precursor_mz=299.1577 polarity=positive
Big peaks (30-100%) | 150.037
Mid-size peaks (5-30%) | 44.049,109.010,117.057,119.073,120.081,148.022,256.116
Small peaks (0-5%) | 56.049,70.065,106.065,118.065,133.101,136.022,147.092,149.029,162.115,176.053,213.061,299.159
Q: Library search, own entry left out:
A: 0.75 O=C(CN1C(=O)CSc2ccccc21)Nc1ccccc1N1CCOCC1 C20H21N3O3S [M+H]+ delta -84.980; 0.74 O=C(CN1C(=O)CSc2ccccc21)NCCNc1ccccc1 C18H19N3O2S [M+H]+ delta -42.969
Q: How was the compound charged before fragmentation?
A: [M+H]+
Q: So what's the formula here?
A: C18H22N2S
Q: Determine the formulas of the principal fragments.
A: 150.037 C8H8NS+; 120.081 C8H10N+; 117.057 C8H7N+; 109.010 C6H5S+; 44.049 C2H6N+
Q: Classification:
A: Piperazines
Q: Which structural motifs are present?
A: secondary amine; aniline nitrogen; benzene ring; piperazine
Q: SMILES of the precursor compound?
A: Cc1ccc(Sc2ccccc2N2CCNCC2)c(C)c1
Q: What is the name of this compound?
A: Vortioxetine
Q: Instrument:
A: Orbitrap ID-X
Q: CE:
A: NCE 45
